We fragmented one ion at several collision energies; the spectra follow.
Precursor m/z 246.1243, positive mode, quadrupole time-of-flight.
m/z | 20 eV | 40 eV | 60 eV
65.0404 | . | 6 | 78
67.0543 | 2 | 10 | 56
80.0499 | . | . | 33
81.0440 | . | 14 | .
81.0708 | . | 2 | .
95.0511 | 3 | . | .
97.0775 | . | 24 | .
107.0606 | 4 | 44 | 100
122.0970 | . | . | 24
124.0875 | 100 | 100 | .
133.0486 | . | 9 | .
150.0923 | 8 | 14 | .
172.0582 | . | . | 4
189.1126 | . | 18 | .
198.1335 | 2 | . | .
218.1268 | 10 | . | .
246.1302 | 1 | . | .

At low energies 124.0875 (C6H10N3+) dominates the spectrum; 107.0606 (C6H7N2+) does so at high energies.
Precursor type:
[M+H-NH3]+
Major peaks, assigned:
150.0923 C9H12NO+; 124.0875 C6H10N3+; 122.0970 C8H12N+; 107.0606 C6H7N2+; 97.0775 C5H9N2+; 81.0440 C4H5N2+; 80.0499 C5H6N+; 67.0543 C5H7+
Top-ranked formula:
C13H18N4O2
SMILES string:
CC(Cn1cccn1)(NC(=O)C1CC=CC1)C(N)=O
Proposed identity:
2-[(cyclopent-3-en-1-yl)formamido]-2-methyl-3-(1H-pyrazol-1-yl)propanamide
